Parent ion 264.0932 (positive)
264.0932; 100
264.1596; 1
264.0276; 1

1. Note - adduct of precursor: [M+H]+
2. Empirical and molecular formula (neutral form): C16H10FN3
3. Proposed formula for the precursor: C16H11FN3+
4. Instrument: Orbitrap ID-X
5. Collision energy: NCE 20%
